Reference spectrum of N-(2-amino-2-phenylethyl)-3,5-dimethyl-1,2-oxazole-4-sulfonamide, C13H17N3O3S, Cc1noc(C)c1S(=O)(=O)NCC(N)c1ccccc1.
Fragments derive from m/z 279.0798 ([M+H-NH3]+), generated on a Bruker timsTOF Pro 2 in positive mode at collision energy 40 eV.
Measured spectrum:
peak(91.055, 19) (C7H7+)
peak(97.053, 3) (C5H7NO+)
peak(103.055, 5) (C8H7+)
peak(117.058, 4) (C8H7N+)
peak(117.996, 100) (C3H4NO2S+)
peak(118.066, 22) (C8H8N+)
peak(119.073, 15) (C8H9N+)
peak(119.992, 6)
peak(120.081, 16) (C8H10N+)
peak(160.007, 22) (C5H6NO3S+)
Collision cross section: 157.1
